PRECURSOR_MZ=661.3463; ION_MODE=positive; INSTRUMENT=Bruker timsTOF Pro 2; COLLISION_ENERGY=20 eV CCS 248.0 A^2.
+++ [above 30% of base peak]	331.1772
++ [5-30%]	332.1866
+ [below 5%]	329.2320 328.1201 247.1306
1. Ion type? [2M+H]+
2. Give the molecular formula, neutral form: C17H22N4O3
